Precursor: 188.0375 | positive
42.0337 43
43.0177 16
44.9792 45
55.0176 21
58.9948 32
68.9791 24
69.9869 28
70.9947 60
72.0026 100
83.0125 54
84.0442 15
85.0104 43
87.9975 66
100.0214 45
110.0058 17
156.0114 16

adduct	[M+H]+
candidate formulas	C7H9NO3S (-0.5 ppm), C5H11F2NS2 (+0.7 ppm), C8H2FN5 (+4.3 ppm); 4 CHNOPSFCl formulas within 5 ppm
formula	C7H9NO3S
fragments	156.0114 C6H6NO2S+, 110.0058 C5H4NS+, 100.0214 C4H6NS+, 43.0177 C2H3O+
rdbe	4
smiles	COCc1nc(C)c(C(=O)O)s1
instrument	Orbitrap ID-X
collision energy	60% (normalized)
